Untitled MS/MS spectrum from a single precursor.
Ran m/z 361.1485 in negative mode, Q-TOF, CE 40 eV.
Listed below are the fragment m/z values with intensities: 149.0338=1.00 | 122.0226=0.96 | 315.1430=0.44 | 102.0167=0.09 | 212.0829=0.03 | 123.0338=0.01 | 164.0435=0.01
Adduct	[M+HCOO]-
Formula	C14H19F3N4O
Smiles	Cn1ncc(C(F)(F)F)c1CNC(=O)C1CC2CC(N)C2C1
